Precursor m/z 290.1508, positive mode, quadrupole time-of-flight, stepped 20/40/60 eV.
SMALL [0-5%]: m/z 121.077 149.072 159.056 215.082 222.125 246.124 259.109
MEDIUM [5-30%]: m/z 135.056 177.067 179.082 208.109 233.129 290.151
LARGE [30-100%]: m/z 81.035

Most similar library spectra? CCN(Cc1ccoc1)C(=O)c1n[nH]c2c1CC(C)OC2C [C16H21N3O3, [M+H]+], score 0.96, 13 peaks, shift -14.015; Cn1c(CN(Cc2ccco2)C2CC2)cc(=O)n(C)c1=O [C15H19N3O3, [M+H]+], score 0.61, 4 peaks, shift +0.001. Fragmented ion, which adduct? [M+H]+. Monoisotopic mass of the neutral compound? 289.1426. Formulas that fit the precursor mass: C15H19N3O3 (+3.1 ppm), C13H21F2N3S (+3.8 ppm), C9H21F2N3O5 (-4.9 ppm), C13H16FN7 (-5.5 ppm); 20 CHNOPSFCl formulas within 10 ppm. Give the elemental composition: C15H19N3O3. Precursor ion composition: C15H20N3O3+. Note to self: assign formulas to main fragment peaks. 208.109 C10H14N3O2+, 179.082 C9H11N2O2+, 177.067 C9H9N2O2+, 135.056 C7H7N2O+, 81.035 C5H5O+. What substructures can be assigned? amide, furan, pyrazole. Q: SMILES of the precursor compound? CC1Cc2c(C(=O)N(C)Cc3ccoc3)n[nH]c2C(C)O1. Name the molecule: rac-(5R,7S)-N-[(furan-3-yl)methyl]-N,5,7-trimethyl-1H,4H,5H,7H-pyrano[3,4-c]pyrazole-3-carboxamide.
